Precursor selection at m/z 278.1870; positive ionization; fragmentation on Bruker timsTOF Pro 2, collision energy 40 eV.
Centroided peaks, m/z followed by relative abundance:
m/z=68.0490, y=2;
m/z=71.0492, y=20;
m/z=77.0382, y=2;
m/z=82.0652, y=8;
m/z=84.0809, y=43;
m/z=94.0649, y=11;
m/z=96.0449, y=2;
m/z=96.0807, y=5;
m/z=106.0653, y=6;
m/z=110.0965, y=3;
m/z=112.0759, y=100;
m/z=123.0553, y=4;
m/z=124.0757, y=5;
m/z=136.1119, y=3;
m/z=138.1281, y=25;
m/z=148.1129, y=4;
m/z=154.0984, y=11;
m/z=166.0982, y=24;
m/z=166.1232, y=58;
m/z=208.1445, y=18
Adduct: [M+H]+
Formula: C15H23N3O2
Groups: tertiary amine, piperidine
Smiles: C1CN(CC2CC2)CCC1c1nc(C2CCCO2)no1
